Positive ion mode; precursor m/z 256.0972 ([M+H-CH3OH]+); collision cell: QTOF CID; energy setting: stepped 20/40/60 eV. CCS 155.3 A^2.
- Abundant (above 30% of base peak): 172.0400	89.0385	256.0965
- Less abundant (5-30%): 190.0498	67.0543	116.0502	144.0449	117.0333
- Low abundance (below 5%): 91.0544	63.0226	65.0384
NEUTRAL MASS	287.1158
PRECURSOR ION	C15H14NO3+
FRAGMENTS	190.0498 C10H8NO3+; 172.0400 C10H6NO2+; 89.0385 C7H5+
FORMULA	C16H17NO4
RDBE	9
GROUPS	ester, methoxy, benzene ring
SMILES	COC1CCCC1OC(=O)c1ccc(-c2cnco2)cc1
